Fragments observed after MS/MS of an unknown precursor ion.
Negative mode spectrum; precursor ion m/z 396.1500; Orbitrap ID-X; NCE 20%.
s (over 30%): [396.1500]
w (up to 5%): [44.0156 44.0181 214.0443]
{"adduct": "[M-H]-", "neutral_mass": "397.1572", "formula": "C20H23N5O2S", "groups": "amide; nitrile; urea; benzene ring; piperidine; thiazole", "smiles": "CN(C)C(=O)N1CCC(C(=O)Nc2ncc(Cc3ccc(C#N)cc3)s2)CC1"}
